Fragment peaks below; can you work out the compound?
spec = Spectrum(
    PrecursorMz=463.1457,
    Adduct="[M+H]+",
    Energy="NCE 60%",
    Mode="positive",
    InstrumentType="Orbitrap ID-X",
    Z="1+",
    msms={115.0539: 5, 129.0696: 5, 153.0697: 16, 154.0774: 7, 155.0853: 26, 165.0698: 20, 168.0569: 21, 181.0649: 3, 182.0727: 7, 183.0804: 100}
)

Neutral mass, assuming [M+H]+: 463.1457 - 1.0073 = 462.1384 Da.
Taking C21H20F6N2O3 from the 163 candidates at 5 ppm (+1.3 ppm error, RDBE 10).
Annotated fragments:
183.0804 C13H11O+, loss of C8H10F6N2O2
182.0727 C13H10O+, loss of C8H11F6N2O2
168.0569 C12H8O+, loss of C9H13F6N2O2
165.0698 C13H9+, loss of C8H12F6N2O3
155.0853 C12H11+, loss of C9H10F6N2O3
154.0774 C12H10+, loss of C9H11F6N2O3
153.0697 C12H9+, loss of C9H12F6N2O3
129.0696 C10H9+, loss of C11H12F6N2O3
115.0539 C9H7+, loss of C12H14F6N2O3
Spectrum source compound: O=C(OC(C(F)(F)F)C(F)(F)F)N1CCN(Cc2cccc(Oc3ccccc3)c2)CC1, C21H20F6N2O3.
